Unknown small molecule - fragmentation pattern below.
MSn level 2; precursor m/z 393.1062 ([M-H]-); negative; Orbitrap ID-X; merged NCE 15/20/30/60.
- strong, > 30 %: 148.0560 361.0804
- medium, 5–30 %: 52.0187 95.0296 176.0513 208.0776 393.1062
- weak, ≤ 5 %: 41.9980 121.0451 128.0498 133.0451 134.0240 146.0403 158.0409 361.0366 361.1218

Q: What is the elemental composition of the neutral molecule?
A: C19H17F3N2O4
Q: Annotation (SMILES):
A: C1CN(C(=O)OC)C(C(=O)Nc2cccc(OC(F)F)c2)c2cc(F)ccc21
